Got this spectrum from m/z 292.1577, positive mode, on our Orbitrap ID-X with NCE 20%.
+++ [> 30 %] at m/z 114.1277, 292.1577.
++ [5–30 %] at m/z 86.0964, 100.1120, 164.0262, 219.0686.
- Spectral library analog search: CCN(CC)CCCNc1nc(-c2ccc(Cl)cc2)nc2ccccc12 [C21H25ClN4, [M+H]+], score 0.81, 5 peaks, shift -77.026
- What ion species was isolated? [M+H]+
- Possible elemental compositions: C16H22ClN3 (+0.7 ppm), C6H20ClF2N9 (+2.1 ppm), C14H21N5S (-4.6 ppm), C14H26FNS2 (+4.6 ppm); 10 CHNOPSFCl formulas within 5 ppm
- Formula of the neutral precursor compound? C16H22ClN3
- Which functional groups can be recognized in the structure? tertiary amine, benzene ring, pyridine, aryl chloride
- Molecular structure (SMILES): CCN(CC)CCCNc1ccnc2cc(Cl)ccc12
- So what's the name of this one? AQ-13 free base
